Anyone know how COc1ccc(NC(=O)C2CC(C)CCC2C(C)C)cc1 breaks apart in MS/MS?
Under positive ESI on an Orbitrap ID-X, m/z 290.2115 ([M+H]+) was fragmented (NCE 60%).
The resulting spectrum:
41.0386 [6]
55.0541 [90]
57.0698 [28]
69.0697 [34]
71.0853 [2]
81.0697 [5]
83.0853 [100]
92.0494 [6]
93.0571 [7]
97.1010 [13]
109.0519 [3]
122.0600 [3]
124.0755 [23]
